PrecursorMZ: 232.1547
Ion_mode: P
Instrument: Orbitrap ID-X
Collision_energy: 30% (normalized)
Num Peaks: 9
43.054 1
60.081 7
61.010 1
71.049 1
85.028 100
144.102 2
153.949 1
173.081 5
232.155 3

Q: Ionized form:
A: [M]+
Q: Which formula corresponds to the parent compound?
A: C11H22NO4+
Q: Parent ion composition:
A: C11H22NO4+
Q: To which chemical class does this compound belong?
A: Lipids and lipid-like molecules > Fatty Acyls > Fatty acid esters
Q: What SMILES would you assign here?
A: CC(C)C(=O)OC(CC(=O)O)C[N+](C)(C)C
Q: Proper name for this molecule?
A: Isobutyryl-L-carnitine
